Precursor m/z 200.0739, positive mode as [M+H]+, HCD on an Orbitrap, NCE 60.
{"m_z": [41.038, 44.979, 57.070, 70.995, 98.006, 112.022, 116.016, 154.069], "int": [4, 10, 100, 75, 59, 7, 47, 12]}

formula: C9H13NO2S
smiles: CC(C)(C)c1nc(CC(=O)O)cs1
